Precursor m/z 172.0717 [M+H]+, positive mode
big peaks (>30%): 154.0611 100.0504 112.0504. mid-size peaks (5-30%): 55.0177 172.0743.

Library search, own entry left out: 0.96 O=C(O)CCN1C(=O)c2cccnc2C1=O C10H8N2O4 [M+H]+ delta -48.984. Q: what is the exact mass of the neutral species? 171.0644. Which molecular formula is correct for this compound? C6H9N3O3. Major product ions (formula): 154.0611 C6H8N3O2+, 112.0504 C4H6N3O+, 100.0504 C3H6N3O+. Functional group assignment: carboxylic acid. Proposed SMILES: Cn1cnn(CCC(=O)O)c1=O. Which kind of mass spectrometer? Orbitrap ID-X. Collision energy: 20% (normalized).
